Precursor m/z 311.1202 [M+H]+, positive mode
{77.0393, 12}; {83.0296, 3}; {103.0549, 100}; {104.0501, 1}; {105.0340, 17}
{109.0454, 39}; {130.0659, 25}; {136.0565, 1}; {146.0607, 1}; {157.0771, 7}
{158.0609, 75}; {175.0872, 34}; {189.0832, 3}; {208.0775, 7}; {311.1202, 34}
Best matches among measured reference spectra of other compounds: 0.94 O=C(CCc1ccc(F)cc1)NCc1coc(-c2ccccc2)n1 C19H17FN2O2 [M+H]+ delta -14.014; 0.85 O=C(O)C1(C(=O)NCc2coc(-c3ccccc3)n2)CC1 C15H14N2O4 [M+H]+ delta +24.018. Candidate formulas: C15H16F2N2O3 (+0.1 ppm), C8H16F2N8OS (-2.1 ppm), C18H15FN2O2 (+3.8 ppm), C8H19FN8S2 (-9.3 ppm); 47 CHNOPSFCl formulas within 10 ppm. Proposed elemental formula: C18H15FN2O2. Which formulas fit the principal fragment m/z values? 189.0832 C11H10FN2+, 109.0454 C7H6F+. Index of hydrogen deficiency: 12. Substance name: 2-(2-fluorophenyl)-N-[(2-phenyl-1,3-oxazol-4-yl)methyl]acetamide. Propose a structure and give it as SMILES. o1cc(CNC(=O)Cc2ccccc2F)nc1-c1ccccc1. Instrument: Bruker timsTOF Pro 2. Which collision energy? stepped 20/40/60 eV.
